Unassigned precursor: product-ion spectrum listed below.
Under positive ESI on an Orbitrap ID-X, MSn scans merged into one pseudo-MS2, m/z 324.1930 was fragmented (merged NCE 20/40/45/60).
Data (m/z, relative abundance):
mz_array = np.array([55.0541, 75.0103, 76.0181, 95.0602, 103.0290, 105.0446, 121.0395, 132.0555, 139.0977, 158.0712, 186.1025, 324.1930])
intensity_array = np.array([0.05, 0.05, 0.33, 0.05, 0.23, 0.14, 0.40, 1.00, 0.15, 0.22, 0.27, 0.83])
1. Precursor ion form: [M+H]+
2. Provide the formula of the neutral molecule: C17H21N7
3. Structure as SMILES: CN(C)c1cc(NC2CCN(c3cc(C#N)ccn3)CC2)ncn1
